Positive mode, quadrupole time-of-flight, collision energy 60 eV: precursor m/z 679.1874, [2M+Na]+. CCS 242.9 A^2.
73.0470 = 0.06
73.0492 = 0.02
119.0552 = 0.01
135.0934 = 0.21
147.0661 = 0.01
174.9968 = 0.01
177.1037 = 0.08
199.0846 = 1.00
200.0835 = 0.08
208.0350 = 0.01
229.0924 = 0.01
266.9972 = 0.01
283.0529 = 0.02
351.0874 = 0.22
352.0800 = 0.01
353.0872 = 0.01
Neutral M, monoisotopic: 328.0994. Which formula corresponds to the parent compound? C16H16N4O2S. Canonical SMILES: CC(=O)N(C)c1ccccc1NCc1noc(-c2ccsc2)n1. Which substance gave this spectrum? N-methyl-N-[2-({[5-(thiophen-3-yl)-1,2,4-oxadiazol-3-yl]methyl}amino)phenyl]acetamide.
